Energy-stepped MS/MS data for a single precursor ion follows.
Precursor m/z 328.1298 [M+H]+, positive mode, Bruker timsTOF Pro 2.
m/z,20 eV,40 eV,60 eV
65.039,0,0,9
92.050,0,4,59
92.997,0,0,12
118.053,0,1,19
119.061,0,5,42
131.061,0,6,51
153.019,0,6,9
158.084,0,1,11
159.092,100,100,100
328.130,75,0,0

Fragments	159.092 C10H11N2+; 158.084 C10H10N2+; 131.061 C8H7N2+; 119.061 C7H7N2+; 118.053 C7H6N2+; 92.997 C5HO2+
Formula	C17H17N3O4
Smiles	c1c(C(=O)OC)coc1C(=O)NC(CC)c1nc2ccccc2[nH]1
